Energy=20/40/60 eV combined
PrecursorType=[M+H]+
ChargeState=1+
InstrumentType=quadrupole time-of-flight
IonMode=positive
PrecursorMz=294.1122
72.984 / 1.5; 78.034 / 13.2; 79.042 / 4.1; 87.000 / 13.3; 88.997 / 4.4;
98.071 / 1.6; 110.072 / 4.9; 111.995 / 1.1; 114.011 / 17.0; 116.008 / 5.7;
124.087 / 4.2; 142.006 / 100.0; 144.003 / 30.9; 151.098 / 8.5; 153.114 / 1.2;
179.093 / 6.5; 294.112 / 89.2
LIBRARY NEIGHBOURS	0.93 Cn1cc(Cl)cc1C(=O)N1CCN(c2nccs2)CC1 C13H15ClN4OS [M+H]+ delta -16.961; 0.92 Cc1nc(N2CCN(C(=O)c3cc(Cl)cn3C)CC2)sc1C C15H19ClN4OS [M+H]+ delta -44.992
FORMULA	C13H16ClN5O
SMILES	CCc1nnc2n1CCN(C(=O)c1cc(Cl)cn1C)C2
